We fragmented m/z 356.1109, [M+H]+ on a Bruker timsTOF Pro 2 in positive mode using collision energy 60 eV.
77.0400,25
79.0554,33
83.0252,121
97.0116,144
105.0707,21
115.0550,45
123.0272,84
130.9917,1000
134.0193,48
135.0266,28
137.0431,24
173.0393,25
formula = C15H21N3O3S2
smiles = CC(C)n1cc(S(=O)(=O)N2CC(CO)C(c3ccsc3)C2)cn1
